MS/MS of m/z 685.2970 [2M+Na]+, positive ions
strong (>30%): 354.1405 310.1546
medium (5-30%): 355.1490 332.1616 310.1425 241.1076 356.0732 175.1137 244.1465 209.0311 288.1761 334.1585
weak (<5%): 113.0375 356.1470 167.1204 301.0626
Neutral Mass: 331.1532
Formula: C17H21N3O4
Fragments: 244.1465 C14H18N3O+; 113.0375 C9H5+
Smiles: COc1cccc(C2CC(C)CN2C(=O)Cn2nc(C)oc2=O)c1
Instrument: Bruker timsTOF Pro 2
Collision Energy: 60 eV
Ccs: 243.0
